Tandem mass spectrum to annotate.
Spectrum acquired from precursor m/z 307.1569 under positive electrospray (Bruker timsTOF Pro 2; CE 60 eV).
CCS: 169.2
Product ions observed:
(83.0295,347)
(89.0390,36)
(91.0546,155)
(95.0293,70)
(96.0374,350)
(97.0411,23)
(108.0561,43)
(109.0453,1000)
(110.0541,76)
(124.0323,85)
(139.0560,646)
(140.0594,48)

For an [M+H]+ ion, the uncharged species has mass 307.1569 - 1.0073 = 306.1496 Da.
Entry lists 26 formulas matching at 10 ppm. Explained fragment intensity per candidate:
C8H19FN10S -0.9 ppm, 98%
C15H19FN4O2 +1.4 ppm, 100%
C12H20F2N4O3 -2.4 ppm, 99%
C13H24FN2O3P -4.0 ppm, 99%
C12H23FN4O2S -9.6 ppm, 99%
Fragment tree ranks C15H19FN4O2 first (+1.4 ppm, RDBE 8).
Annotated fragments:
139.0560 C8H8FO+, loss of C7H12N4O
110.0541 C7H7F+, loss of C8H13N4O2
109.0453 C7H6F+, loss of C8H14N4O2; fluorobenzyl
96.0374 C6H5F+, loss of C9H15N4O2
95.0293 C6H4F+, loss of C9H16N4O2
91.0546 C7H7+, loss of C8H13FN4O2; benzyl/tropylium
83.0295 C5H4F+, loss of C10H16N4O2
Fragment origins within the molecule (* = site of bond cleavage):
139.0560 *Cc1cc(OC)ccc1F
110.0541 *Cc1cc(*)ccc1F
109.0453 *Cc1cc(*)ccc1F
96.0374 *c1ccc(F)c(*)c1
The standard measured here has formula C15H19FN4O2 and structure COc1ccc(F)c(CNCC2CCC(c3ncn[nH]3)O2)c1.
